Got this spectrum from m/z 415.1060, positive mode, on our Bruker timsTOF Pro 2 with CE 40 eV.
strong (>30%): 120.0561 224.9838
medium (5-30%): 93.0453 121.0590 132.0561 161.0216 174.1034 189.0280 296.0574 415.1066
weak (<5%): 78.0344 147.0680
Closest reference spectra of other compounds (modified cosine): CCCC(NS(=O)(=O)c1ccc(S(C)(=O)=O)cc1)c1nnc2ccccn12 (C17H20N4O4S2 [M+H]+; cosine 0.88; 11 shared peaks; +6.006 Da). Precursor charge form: [M+H]+. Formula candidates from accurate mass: C17H17F3N4O3S (+3.3 ppm), C21H22Cl2F2O2 (+5.4 ppm), C20H22ClF2O3P (+5.8 ppm); 248 CHNOPSFCl formulas within 10 ppm. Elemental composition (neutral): C17H17F3N4O3S. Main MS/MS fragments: 224.9838 C7H4F3O3S+; 161.0216 C7H4F3O+; 120.0561 C6H6N3+. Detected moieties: sulfonamide, benzene ring, pyridine, trifluoromethyl. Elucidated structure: c12ccccn1c(C(CCC)NS(=O)(=O)c1ccc(OC(F)(F)F)cc1)nn2.
